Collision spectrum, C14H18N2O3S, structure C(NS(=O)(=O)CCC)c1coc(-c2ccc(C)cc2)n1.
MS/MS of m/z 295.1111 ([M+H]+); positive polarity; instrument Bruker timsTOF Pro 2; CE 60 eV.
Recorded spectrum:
  91.0554 : 62
  102.0472 : 3
  115.0550 : 100
  117.0708 : 57
  118.0693 : 9
  143.0737 : 5
  144.0812 : 6
